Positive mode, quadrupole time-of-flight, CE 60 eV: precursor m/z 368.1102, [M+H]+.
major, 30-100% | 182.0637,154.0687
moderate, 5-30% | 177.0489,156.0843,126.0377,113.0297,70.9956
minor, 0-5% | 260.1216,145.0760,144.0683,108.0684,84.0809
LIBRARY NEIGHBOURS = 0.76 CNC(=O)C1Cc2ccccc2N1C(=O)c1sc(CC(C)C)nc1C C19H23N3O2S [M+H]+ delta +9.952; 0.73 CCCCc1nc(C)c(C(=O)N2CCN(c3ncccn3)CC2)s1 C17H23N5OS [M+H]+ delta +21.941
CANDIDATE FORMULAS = C14H15F2N7OS (+0.6 ppm), C16H21N3O3S2 (+1.3 ppm), C12H17F3N5O3P (+2.2 ppm), C11H22ClN7OS2 (+3.7 ppm); 115 CHNOPSFCl formulas within 10 ppm
FORMULA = C16H21N3O3S2
PRECURSOR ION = C16H22N3O3S2+
SMILES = CCCCc1nc(C)c(C(=O)Nc2cccc(NS(C)(=O)=O)c2)s1
